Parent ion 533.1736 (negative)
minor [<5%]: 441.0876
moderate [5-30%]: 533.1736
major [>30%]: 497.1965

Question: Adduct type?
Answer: [M+Cl]-
Question: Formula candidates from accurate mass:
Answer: C32H26N4O2 (-2.8 ppm), C21H40Cl2N4OS2 (+4.3 ppm), C29H29F3O4 (+4.8 ppm); 162 CHNOPSFCl formulas within 5 ppm
Question: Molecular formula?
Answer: C32H26N4O2
Question: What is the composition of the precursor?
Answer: C32H26ClN4O2-
Question: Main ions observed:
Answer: 497.1965 C32H25N4O2-
Question: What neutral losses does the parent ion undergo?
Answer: ClH (hydrogen chloride) to 497.1965
Question: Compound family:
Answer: Benzene and substituted derivatives / Anilides
Question: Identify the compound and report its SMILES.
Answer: Cc1nc2c([nH]1)CCN(C(=O)c1ccc(NC(=O)c3ccccc3-c3ccccc3)cc1)c1ccccc1-2
Question: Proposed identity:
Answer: Conivaptan
Question: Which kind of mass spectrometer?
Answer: Orbitrap ID-X
Question: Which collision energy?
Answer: 15% (normalized)
